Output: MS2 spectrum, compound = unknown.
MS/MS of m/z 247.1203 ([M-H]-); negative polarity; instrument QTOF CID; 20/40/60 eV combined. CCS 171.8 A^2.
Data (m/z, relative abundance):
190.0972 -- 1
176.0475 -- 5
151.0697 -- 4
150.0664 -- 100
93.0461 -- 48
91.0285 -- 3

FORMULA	C12H16N4O2
GROUPS	amide; urea; pyridine
SMILES	C=C(C)CNC(=O)Nc1cccc(C(=O)NC)n1
